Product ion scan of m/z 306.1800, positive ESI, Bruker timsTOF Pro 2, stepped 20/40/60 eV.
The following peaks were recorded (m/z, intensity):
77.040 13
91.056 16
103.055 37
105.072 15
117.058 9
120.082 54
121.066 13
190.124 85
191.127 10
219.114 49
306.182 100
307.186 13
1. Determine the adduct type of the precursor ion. [M+H]+
2. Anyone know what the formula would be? C16H23N3O3
3. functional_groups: amide; tertiary amine; benzene ring; morpholine
4. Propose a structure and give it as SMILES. CC(=O)NCC(=O)NC(CN1CCOCC1)c1ccccc1
